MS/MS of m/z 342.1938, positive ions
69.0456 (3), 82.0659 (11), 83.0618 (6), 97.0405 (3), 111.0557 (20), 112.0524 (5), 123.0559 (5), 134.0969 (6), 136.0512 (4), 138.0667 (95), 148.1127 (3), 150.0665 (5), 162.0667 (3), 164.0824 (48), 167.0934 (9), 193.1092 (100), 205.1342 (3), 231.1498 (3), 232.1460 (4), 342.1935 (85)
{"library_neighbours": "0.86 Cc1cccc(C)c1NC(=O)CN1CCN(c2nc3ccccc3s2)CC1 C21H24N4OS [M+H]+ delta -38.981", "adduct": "[M+H]+", "candidate_formulas": "C12H29Cl2N7 (+1.1 ppm), C10H25ClFN9O (+3.1 ppm), C18H23N5O2 (+4.0 ppm), C13H29FN3O4P (-4.2 ppm); 30 CHNOPSFCl formulas within 10 ppm", "formula": "C18H23N5O2", "precursor_ion": "C18H24N5O2+", "groups": "amide; tertiary amine; benzene ring; piperazine", "smiles": "Cc1cccc(C)c1NC(=O)CN1CCN(c2ncc[nH]c2=O)CC1", "instrument": "Bruker timsTOF Pro 2", "collision_energy": "20/40/60 eV combined", "ccs": "188.3"}
